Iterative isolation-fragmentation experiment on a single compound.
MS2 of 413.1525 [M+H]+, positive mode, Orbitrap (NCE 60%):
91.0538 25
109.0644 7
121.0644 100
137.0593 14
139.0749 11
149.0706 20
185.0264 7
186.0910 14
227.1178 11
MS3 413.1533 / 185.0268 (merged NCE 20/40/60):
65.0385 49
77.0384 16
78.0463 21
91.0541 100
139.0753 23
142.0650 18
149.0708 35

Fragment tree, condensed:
C22H25N2O4S+, minus C14H16N2O gives C8H9O3S+
1. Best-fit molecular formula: C22H24N2O4S
2. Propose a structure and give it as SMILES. COc1ccc(C2c3cccn3CCN2S(=O)(=O)c2ccc(OC)c(C)c2)cc1
